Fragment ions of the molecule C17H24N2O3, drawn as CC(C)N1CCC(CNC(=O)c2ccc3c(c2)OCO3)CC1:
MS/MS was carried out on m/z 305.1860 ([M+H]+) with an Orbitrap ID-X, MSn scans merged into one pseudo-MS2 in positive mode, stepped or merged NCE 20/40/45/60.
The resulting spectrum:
• 149.0231 : 100 = C8H5O3+
• 65.0385 : 80 = C5H5+
• 305.1859 : 70 = C17H25N2O3+
• 140.1432 : 46 = C9H18N+
• 121.0283 : 31 = C7H5O2+
• 98.0963 : 18 = C6H12N+
• 246.1124 : 4 = C14H16NO3+
• 139.0384 : 3
